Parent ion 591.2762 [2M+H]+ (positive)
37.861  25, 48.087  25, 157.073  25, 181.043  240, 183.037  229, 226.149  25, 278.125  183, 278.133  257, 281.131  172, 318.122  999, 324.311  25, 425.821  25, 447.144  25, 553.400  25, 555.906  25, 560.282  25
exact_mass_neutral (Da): 295.1339
Proposed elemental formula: C16H22ClNO2
Which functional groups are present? amide, alcohol, benzene ring, aryl chloride
Any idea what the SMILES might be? O=C(CCCc1ccc(Cl)cc1)NCC1CCCC1O
Instrument: Bruker timsTOF Pro 2
Collision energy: 40 eV
CCS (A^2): 236.1
